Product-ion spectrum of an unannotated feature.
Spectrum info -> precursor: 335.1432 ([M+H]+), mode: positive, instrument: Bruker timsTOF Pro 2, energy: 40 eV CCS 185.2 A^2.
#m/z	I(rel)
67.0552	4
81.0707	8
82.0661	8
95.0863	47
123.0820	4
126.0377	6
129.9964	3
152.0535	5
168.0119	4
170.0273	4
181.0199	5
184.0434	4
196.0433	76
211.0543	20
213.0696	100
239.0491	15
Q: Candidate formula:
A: C17H22N2O3S
Q: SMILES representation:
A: O=C(O)c1cnc(C2CCN(C(=O)CC3=CCCCC3)CC2)s1
Q: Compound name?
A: 2-{1-[2-(cyclohex-1-en-1-yl)acetyl]piperidin-4-yl}-1,3-thiazole-5-carboxylic acid
